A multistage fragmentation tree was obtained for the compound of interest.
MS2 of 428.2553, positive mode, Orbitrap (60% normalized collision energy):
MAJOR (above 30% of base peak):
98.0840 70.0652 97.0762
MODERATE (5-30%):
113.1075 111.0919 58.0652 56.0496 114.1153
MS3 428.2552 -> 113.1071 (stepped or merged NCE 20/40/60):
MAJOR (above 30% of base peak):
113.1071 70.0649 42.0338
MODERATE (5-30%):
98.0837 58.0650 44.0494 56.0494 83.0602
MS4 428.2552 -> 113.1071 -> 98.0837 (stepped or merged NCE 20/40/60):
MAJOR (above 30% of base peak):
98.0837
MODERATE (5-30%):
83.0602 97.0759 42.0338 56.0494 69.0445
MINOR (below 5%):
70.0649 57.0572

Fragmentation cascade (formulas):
C24H34N3O4+ -(C18H21NO4)-> C6H13N2+ -(CH3)-> C5H10N2+
What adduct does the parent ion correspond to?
[M+H]+
What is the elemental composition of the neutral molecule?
C24H33N3O4
Class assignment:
Anisoles
Name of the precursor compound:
ranolazine
Annotated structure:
COc1ccccc1OCC(O)CN1CCN(CC(=O)Nc2c(C)cccc2C)CC1
